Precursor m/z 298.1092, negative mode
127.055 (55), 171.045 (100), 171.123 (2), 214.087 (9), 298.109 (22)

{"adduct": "[M-H]-", "neutral_mass": "299.1158", "candidate_formulas": "C11H23Cl2N3O2 (-0.9 ppm), C17H17NO4 (+2.4 ppm), C7H19Cl2N9 (+8.1 ppm); 33 CHNOPSFCl formulas within 10 ppm", "formula": "C17H17NO4", "precursor_ion": "C17H16NO4-", "smiles": "O=C(O)CC1CN(C(=O)c2ccc3ccccc3c2)CCO1", "instrument": "Bruker timsTOF Pro 2", "collision_energy": "20/40/60 eV combined", "ccs": "172.1"}
